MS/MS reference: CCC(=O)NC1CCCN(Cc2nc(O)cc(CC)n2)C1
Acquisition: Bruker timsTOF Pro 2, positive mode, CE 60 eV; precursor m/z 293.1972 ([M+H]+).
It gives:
68.0496   10 C4H6N+
70.0653   3 C4H8N+
77.0388   3 C6H5+
79.0542   3 C6H7+
80.0498   5 C5H6N+
81.0574   8 C5H7N+
82.0650   10 C5H8N+
83.0729   3 C5H9N+
84.0810   29 C5H10N+
94.0655   10 C6H8N+
96.0809   100 C6H10N+
98.0600   4 C5H8NO+
114.0918   2 C6H12NO+
125.0709   4 C6H9N2O+
137.0707   2 C7H9N2O+
138.0788   6 C7H10N2O+
140.1070   9 C8H14NO+
